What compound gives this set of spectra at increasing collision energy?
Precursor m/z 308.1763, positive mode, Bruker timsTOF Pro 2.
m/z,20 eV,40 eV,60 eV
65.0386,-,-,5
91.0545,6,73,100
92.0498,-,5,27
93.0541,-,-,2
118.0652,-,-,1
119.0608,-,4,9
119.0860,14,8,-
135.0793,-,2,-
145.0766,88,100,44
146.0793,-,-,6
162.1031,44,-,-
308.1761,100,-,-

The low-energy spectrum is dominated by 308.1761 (C19H22N3O+), the high-energy spectrum by 91.0545 (C7H7+).
In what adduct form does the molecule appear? [M+H]+
Write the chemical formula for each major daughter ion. 162.1031 C9H12N3+, 145.0766 C9H9N2+, 119.0860 C9H11+, 92.0498 C6H6N+, 91.0545 C7H7+
Formula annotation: C19H21N3O
Proposed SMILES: CCC(C(=O)NC(C)c1nc2ccccc2[nH]1)c1ccccc1
Name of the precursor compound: N-[(1S)-1-(1H-1,3-benzodiazol-2-yl)ethyl]-2-phenylbutanamide
